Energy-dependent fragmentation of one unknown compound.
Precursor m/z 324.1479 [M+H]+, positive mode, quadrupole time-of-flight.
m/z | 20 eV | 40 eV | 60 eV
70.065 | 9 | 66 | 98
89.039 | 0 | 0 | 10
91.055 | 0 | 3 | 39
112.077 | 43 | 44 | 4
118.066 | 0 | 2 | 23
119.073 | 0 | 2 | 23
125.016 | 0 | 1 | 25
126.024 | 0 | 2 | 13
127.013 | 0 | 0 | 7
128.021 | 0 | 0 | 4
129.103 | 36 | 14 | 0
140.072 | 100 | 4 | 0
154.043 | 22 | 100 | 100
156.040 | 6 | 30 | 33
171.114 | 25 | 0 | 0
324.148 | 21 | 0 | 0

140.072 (C7H10NO2+) is most intense at low collision energy but is overtaken by 154.043 (C8H9ClN+) at high collision energy.
{"formula": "C16H22ClN3O2", "smiles": "CNC(=O)C1CCCN1C(=O)CCNc1ccc(C)c(Cl)c1", "name": "1-{3-[(3-chloro-4-methylphenyl)amino]propanoyl}-N-methylpyrrolidine-2-carboxamide"}
